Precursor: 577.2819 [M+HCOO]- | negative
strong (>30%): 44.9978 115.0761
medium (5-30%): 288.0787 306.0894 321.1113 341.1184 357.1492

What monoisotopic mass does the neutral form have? 532.2836
Possible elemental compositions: C30H41FO7 (+0.1 ppm), C34H36N4O2 (-0.2 ppm), C27H46Cl2N2O4 (+0.4 ppm), C32H41N2O3P (-3.3 ppm), C25H42ClF5N2O2 (-3.4 ppm); 124 CHNOPSFCl formulas within 5 ppm
Elemental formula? C30H41FO7
Compound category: Lipids and lipid-like molecules > Steroids and steroid derivatives > Pregnane steroids
Which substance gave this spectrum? Triamcinolone hexacetonide
Structure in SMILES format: CC(C)(C)CC(=O)OCC(=O)C12OC(C)(C)OC1CC1C3CCC4=CC(=O)C=CC4(C)C3(F)C(O)CC12C
Instrument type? Orbitrap ID-X
Which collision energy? NCE 60
